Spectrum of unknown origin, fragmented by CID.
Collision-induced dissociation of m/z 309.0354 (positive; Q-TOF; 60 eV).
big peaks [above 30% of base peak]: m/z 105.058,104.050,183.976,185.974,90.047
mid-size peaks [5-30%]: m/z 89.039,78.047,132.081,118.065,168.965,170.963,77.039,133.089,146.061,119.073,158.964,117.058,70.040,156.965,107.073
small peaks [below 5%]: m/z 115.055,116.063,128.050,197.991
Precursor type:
[M+H]+
Formula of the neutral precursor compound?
C12H13BrN4O
Propose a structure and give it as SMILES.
Cc1cc(NC(=O)CCn2cncn2)ccc1Br
